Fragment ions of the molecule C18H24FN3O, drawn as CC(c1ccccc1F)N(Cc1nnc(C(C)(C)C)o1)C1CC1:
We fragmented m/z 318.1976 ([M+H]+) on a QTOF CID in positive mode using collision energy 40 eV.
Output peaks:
70.0651 191 C4H8N+
71.0238 35 C2H3N2O+
77.0385 50 C6H5+
103.0543 310 C8H7+
123.0607 999 C8H8F+
127.0870 380 C6H11N2O+
196.1453 39 C10H18N3O+
